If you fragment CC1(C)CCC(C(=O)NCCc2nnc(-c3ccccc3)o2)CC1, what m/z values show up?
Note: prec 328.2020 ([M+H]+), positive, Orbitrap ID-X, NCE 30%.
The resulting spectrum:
69.0696   27
111.1165   57
135.0801   5
140.1428   3
156.1379   12
161.0707   23
166.1336   11
173.0708   82
189.0656   33
190.0973   100
222.1242   3
310.1918   4
328.2025   14
